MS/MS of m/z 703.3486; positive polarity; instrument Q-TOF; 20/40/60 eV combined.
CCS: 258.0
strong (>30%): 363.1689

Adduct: [2M+Na]+
Formula: C20H24N2O3
Fragments: 363.1689 C20H24N2NaO3+
